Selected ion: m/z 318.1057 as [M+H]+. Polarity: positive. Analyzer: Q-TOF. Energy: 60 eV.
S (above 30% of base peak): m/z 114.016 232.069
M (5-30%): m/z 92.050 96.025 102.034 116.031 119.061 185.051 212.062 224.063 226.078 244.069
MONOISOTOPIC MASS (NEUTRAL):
317.0976
Interpreted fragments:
232.069 C12H8F2N3+; 119.061 C7H7N2+; 116.031 C5H4F2N+; 114.016 C5H2F2N+; 92.050 C6H6N+
m/z 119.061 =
C7H7N2+
Neutral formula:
C16H13F2N3O2
Identify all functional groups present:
amide, lactam, benzene ring, pyridine, aryl fluoride
Inferred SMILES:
CC1CN(C(=O)c2ncc(F)cc2F)c2ccccc2NC1=O
